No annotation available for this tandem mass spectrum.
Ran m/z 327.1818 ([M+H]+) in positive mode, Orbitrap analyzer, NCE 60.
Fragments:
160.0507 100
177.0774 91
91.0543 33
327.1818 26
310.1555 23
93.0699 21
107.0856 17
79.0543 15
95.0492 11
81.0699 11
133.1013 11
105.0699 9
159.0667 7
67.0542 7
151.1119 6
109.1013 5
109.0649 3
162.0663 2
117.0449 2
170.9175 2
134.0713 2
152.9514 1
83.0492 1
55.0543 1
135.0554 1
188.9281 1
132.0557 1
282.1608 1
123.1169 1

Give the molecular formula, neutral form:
C18H22N4O2
2D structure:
C1C2CC3CC(O)(C2)CC1C3Nc1c(C(N)=O)cnc2[nH]ccc12
Record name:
Peficitinib
